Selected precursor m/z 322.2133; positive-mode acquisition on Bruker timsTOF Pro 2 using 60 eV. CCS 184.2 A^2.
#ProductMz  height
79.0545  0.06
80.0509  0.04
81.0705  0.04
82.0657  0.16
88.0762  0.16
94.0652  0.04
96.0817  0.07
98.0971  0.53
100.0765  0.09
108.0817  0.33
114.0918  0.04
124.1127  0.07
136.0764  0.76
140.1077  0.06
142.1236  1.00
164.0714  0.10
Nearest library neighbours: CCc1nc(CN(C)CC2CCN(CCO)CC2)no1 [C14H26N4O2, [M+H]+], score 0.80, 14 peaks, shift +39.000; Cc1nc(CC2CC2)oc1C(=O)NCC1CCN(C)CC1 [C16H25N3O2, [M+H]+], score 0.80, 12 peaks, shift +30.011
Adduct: [M+H]+
Molecular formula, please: C17H27N3O3
Peak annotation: 142.1236 C8H16NO+; 136.0764 C8H10NO+; 108.0817 C7H10N+; 98.0971 C6H12N+; 82.0657 C5H8N+
Which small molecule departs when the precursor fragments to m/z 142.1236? C9H12N2O2
Give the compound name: 2-(cyclopropylmethyl)-N-{[1-(2-hydroxyethyl)piperidin-4-yl]methyl}-4-methyl-1,3-oxazole-5-carboxamide
Suggested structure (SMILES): C(O)CN1CCC(CNC(=O)c2oc(CC3CC3)nc2C)CC1
